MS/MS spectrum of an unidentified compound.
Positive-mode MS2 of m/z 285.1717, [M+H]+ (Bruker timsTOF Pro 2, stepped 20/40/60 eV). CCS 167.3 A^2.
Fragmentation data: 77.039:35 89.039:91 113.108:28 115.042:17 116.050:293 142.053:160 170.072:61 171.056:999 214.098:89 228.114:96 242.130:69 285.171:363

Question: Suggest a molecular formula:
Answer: C16H20N4O
Question: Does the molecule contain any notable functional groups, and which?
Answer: amide; tertiary amine; benzene ring; piperazine; pyrazole
Question: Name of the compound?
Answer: 2,4-dimethyl-1-(1-phenyl-1H-pyrazole-3-carbonyl)piperazine
Question: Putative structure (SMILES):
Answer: CC1CN(C)CCN1C(=O)c1ccn(-c2ccccc2)n1
